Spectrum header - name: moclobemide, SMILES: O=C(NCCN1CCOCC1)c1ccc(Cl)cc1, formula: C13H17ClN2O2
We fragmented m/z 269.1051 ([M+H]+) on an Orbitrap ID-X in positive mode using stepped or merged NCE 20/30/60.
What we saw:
tall (over 30%): 138.994; 182.036
medium (5 to 30%): 129.010; 269.105
